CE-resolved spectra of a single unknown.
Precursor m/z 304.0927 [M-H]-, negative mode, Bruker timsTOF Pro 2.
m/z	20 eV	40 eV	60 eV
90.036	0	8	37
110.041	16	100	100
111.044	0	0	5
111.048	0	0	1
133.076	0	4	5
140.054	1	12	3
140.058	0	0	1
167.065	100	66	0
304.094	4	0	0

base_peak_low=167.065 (C8H11N2S-); base_peak_high=110.041 (C6H5FN-)
Formula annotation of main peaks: 167.065 C8H11N2S-; 140.054 C7H10NS-; 110.041 C6H5FN-. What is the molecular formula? C15H16FN3OS. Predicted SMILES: CC1CCc2nc(NC(=O)Nc3ccccc3F)sc2C1. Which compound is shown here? 1-(2-fluorophenyl)-3-(6-methyl-4,5,6,7-tetrahydro-1,3-benzothiazol-2-yl)urea.
